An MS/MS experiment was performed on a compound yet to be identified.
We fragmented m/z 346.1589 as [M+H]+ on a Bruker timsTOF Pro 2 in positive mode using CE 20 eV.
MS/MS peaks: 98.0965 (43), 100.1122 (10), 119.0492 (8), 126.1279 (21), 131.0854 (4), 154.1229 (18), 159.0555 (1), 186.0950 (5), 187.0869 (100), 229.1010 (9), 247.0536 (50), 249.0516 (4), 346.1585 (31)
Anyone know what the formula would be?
C18H23N3O2S
Please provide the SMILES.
Cc1ccccc1-c1nnc(SC(C)C(=O)N2CCC(C)CC2)o1
